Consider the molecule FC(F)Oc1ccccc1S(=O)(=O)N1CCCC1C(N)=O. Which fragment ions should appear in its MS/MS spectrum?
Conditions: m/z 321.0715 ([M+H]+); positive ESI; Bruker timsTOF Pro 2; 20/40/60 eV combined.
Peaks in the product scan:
+++ (>30%) at m/z 95.0292 [C6H4F+] 206.9928 [C7H5F2O3S+] 276.0508 [C11H12F2NO3S+].
++ (5-30%) at m/z 75.0229 [C6H3+] 83.0292 92.0257 [C6H4O+] 111.0243 115.0357 [C6H5F2+] 123.0355 140.0273 158.9918 278.0478.
+ (<5%) at m/z 74.0150 [C6H2+] 178.9978 [C6H5F2O2S+].
Collision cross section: 158.7
